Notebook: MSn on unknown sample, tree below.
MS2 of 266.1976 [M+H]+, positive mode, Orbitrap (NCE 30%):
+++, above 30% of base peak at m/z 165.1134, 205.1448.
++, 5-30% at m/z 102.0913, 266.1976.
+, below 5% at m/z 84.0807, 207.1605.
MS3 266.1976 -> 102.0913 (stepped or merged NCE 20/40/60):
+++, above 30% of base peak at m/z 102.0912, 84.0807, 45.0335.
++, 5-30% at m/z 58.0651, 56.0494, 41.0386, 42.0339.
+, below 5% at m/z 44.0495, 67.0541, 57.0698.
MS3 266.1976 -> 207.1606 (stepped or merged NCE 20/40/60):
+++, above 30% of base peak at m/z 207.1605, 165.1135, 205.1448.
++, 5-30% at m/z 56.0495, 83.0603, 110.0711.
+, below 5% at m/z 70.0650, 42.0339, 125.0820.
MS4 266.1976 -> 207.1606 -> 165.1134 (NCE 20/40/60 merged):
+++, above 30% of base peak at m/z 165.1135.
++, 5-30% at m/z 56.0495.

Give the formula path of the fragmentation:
C13H24N5O+ -(C8H12N4)-> C5H12NO+
C13H24N5O+ -(C2H5NO)-> C11H19N4+ -(C3H6)-> C8H13N4+
FORMULA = C13H23N5O
SMILES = Cc1nnc(N2CC(C)N(CCO)C(C)C2)nc1C
NAME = 2-[(2R,6S)-4-(5,6-dimethyl-1,2,4-triazin-3-yl)-2,6-dimethylpiperazin-1-yl]ethan-1-ol
